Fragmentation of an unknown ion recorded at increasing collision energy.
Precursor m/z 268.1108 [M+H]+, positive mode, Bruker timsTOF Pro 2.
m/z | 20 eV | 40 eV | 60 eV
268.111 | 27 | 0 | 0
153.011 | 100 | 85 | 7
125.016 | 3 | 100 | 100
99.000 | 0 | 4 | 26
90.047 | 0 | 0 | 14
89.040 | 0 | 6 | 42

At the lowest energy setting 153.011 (C8H6ClO+) is the base peak; at the highest, 125.016 (C7H6Cl+) is.
Empirical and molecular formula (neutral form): C14H18ClNO2. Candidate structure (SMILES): Cc1c(Cl)cccc1C(=O)NC(C)C1CCOC1.
